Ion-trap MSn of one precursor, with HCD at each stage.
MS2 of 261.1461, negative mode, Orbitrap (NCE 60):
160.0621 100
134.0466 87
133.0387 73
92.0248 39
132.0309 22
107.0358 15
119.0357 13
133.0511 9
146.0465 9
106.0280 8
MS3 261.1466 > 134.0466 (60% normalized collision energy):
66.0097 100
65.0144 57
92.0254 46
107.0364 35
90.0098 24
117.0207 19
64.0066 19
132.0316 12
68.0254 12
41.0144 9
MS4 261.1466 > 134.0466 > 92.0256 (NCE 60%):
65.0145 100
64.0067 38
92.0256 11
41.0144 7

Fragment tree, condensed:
C12H17N6O- -(C7H13NO)-> C5H4N5- -(CH2N2)-> C4H2N3-
- State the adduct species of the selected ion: [M-H]-
- Candidate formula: C12H18N6O
- Canonical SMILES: CC(Nc1ncnc2nc[nH]c12)C(=O)NC(C)(C)C
